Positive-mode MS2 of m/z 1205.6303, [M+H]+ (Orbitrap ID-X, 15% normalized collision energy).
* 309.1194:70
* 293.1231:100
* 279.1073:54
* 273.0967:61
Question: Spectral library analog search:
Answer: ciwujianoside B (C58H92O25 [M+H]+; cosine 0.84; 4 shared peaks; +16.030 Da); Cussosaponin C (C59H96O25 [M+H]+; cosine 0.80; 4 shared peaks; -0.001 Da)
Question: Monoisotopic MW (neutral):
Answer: 1204.6241
Question: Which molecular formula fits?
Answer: C59H96O25
Question: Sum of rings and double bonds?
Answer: 12
Question: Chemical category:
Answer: Lipids and lipid-like molecules / Prenol lipids
Question: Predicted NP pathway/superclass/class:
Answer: Terpenoids > Triterpenoids > Oleanane triterpenoids
Question: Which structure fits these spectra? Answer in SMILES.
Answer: CC1OC(OC2C(CO)OC(OCC3OC(OC(=O)C45CCC(C)(C)CC4C4=CCC6C7(C)CCC(OC8OCC(O)C(O)C8OC8OC(C)C(O)C(O)C8O)C(C)(C)C7CCC6(C)C4(C)CC5)C(O)C(O)C3O)C(O)C2O)C(O)C(O)C1O
Question: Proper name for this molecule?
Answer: Hederasaponin B
Question: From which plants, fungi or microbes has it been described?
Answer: Hedera helix, Eleutherococcus senticosus, Anemone flaccida, Pulsatilla cernua and others
